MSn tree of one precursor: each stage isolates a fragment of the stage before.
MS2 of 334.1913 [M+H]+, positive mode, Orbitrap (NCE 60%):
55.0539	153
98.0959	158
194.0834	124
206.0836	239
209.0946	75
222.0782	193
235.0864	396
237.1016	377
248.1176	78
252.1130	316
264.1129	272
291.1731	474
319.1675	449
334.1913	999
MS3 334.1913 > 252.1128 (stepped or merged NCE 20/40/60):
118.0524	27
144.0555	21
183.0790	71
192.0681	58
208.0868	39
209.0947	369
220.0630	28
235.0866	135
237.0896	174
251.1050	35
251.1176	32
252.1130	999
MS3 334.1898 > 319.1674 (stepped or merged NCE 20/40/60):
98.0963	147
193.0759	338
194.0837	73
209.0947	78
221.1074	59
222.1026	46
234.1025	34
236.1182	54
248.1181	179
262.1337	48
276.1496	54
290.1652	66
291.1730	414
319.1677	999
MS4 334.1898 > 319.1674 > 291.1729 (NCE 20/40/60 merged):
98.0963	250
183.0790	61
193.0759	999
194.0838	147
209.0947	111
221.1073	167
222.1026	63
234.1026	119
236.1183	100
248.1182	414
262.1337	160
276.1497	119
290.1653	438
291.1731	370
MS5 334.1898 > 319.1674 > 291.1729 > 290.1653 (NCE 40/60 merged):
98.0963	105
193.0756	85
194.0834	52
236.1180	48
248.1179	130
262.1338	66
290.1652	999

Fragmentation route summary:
C21H24N3O+ -(C6H10)-> C15H14N3O+
C21H24N3O+ -(CH3)-> C20H21N3O+ -(CO)-> C19H21N3+ -(H)-> C19H20N3+
State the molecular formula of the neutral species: C21H23N3O. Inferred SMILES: c1cc(-c2nc(N3CCCC(C)C3)c3ccccc3n2)ccc1OC.
